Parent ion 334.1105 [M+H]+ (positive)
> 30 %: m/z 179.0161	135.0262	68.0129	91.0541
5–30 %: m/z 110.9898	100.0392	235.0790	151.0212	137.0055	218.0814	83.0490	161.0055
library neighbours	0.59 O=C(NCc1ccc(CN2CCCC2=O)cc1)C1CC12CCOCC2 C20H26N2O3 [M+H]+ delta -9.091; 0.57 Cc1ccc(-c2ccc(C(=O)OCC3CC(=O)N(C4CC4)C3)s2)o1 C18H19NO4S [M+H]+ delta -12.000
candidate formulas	C17H19NO4S (-0.8 ppm), C10H14ClF2N9 (+1.0 ppm), C12H14F3N5O3 (-5.0 ppm); 35 CHNOPSFCl formulas within 5 ppm
formula	C17H19NO4S
precursor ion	C17H20NO4S+
fragments	179.0161 C9H7O2S+, 135.0262 C8H7S+, 68.0129 C3H2NO+
smiles	COC(=O)C1=C(N)OC2=C(C(=O)CC(C)(C)C2)C1c1cccs1
instrument	Orbitrap ID-X
collision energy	NCE 60
